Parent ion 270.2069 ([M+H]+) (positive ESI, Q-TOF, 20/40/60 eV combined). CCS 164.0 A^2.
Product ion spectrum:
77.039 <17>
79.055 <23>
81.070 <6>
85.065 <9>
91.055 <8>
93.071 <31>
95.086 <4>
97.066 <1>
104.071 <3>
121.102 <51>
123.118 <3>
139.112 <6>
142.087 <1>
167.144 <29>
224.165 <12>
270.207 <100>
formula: C15H27NO3
smiles: CCOC1CC(N(C)CCC(=O)O)C12CCCCC2
